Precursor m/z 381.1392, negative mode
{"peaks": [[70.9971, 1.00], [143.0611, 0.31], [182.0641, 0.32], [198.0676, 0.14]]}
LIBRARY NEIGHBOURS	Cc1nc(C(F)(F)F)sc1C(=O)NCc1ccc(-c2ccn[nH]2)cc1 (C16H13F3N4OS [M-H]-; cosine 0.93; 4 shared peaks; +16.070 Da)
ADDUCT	[M-H]-
CANDIDATE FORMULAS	C20H22N4O2S (+0.3 ppm), C15H22F4N4OS (+3.7 ppm), C12H21ClF2N8O2 (+5.4 ppm), C15H28FN2O4PS (-7.0 ppm); 113 CHNOPSFCl formulas within 10 ppm
FORMULA	C20H22N4O2S
FRAGMENTS	198.0676 C11H8N3O-; 182.0641 C9H12NOS-
GROUPS	amide, benzene ring, pyrazole, thiazole
SMILES	Cc1nc(C2CCCOC2)sc1C(=O)NCc1ccc(-c2ccn[nH]2)cc1
INSTRUMENT	Bruker timsTOF Pro 2
COLLISION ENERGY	40 eV
CCS	207.2
